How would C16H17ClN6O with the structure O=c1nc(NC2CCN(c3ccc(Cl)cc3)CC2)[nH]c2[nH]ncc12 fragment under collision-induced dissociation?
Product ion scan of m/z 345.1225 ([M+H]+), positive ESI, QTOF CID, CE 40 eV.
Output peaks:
Dominant (>30%): 140.0269 [C7H7ClN+],194.0738 [C11H13ClN+]
Intermediate (5-30%): 138.0114 [C7H5ClN+],159.1048 [C11H13N+],166.0427 [C9H9ClN+],179.0506
Minor (<5%): 135.0308 [C5H3N4O+],152.0573 [C5H6N5O+]
CCS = 179.1
